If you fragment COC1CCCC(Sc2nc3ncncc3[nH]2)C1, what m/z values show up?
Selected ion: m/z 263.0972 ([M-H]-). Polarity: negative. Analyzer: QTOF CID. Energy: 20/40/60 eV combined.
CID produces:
263.0968 59%; 151.0085 100%; 150.0007 33%; 148.9925 4%; 122.9892 12%; 119.0359 14%; 95.9778 6%; 92.0246 3%
CCS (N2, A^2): 173.4
